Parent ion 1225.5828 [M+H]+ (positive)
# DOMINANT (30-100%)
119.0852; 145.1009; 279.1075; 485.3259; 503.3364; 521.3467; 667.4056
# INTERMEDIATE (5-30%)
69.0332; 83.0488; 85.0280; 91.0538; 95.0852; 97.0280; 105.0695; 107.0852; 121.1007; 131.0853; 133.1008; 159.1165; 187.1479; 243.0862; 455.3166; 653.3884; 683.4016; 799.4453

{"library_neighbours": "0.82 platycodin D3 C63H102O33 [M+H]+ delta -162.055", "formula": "C57H92O28", "fragments": "667.4056 C36H59O11+; 653.3884 C35H57O11+; 279.1075 C11H19O8+", "class": "Prenol lipids / Terpene glycosides", "np_class": "Terpenoids > Triterpenoids > Oleanane triterpenoids", "name": "Platycodin D", "smiles": "CC1OC(OC2C(OC(=O)C34CCC(C)(C)CC3C3=CCC5C6(C)CC(O)C(OC7OC(CO)C(O)C(O)C7O)C(CO)(CO)C6CCC5(C)C3(C)CC4O)OCC(O)C2O)C(O)C(O)C1OC1OCC(O)C(OC2OCC(O)(CO)C2O)C1O", "main_genus": "Platycodon", "instrument": "Orbitrap ID-X, MSn scans merged into one pseudo-MS2", "collision_energy": "NCE 15/20/40/60 merged"}
